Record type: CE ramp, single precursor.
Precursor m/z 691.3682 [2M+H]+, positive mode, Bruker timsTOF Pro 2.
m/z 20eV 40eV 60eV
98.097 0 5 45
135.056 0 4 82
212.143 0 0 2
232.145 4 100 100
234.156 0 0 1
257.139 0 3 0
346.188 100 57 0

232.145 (C13H18N3O+) becomes the base peak at high energy, while 346.188 (C17H24N5O3+) holds that role at low energy.
FORMULA: C17H23N5O3
SMILES: COCc1nc(C2CCCCCN2C(=O)c2cc(C3CC3)[nH]n2)no1
NAME: 1-(5-cyclopropyl-1H-pyrazole-3-carbonyl)-2-[5-(methoxymethyl)-1,2,4-oxadiazol-3-yl]azepane
